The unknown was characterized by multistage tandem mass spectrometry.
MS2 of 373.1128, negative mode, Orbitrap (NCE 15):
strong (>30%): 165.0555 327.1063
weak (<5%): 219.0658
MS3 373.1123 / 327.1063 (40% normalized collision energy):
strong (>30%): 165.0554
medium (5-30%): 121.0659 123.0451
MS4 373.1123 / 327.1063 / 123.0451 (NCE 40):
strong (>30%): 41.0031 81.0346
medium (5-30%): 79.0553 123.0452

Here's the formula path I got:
C16H21O10-, minus CH2O2 gives C15H19O8-, minus C8H12O6 gives C7H7O2-
Adduct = [M+HCOO]-
Formula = C15H20O8
Smiles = CC(=O)c1c(C)cc(OC2OC(CO)C(O)C(O)C2O)cc1O
